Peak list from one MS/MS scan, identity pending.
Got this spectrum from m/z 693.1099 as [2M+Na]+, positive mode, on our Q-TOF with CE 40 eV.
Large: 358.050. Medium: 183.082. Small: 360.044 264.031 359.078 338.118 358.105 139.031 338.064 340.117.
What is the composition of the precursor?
C26H36Cl2N2NaO10S2+
State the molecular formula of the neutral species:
C13H18ClNO5S
Enter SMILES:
CCN(CC(C)C(=O)O)S(=O)(=O)c1ccc(Cl)cc1OC
Compound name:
3-(N-ethyl-4-chloro-2-methoxybenzenesulfonamido)-2-methylpropanoic acid
